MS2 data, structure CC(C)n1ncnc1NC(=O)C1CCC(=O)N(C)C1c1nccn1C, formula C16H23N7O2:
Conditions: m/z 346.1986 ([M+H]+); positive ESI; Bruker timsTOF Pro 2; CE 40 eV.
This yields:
strong (>30%): 121.077 138.055 163.087 220.109
medium (5-30%): 111.031 124.088 135.092 161.071 189.067
weak (<5%): 133.077 153.078 178.098
CCS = 182.2
